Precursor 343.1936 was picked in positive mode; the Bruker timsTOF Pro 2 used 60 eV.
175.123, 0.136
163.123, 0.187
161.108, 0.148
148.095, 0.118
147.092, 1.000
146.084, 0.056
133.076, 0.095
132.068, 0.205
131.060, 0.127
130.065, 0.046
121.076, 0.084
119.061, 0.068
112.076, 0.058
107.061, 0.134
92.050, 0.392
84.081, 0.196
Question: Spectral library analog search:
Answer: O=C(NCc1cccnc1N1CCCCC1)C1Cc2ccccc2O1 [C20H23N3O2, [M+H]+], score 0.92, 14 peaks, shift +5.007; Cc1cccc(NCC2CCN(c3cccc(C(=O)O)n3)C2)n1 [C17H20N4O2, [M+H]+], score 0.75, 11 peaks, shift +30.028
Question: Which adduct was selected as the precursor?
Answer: [M+H]+
Question: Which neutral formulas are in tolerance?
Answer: C19H23FN4O (+2.1 ppm), C15H31FO5S (-3.8 ppm), C18H27FO5 (+6.1 ppm); 42 CHNOPSFCl formulas within 10 ppm
Question: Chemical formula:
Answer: C19H23FN4O
Question: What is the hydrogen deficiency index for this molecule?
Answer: 10
Question: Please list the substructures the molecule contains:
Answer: urea; benzene ring; pyridine; piperidine; aryl fluoride
Question: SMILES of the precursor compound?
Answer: O=C(NCc1ccccc1F)NCc1cccnc1N1CCCCC1
